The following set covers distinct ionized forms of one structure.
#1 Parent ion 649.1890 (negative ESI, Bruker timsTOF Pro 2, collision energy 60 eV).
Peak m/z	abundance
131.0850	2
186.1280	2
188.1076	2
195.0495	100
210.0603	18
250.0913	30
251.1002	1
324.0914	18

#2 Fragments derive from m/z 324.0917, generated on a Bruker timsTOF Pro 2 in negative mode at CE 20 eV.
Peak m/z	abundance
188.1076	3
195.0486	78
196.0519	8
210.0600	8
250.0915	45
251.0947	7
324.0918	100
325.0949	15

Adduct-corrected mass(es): 325.0981 from 649.1890 as [2M-H]-; 325.0990 from 324.0917 as [M-H]-.
What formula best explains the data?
C15H19NO5S
Assign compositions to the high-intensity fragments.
from the [2M-H]- precursor, 324.0914 C15H18NO5S-; 250.0913 C13H16NO2S-; 210.0603 C10H12NO2S-; 195.0495 C10H11O2S-
What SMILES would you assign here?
O=C(O)C1(NS(=O)(=O)c2ccc3c(c2)CCCC3)CCOC1
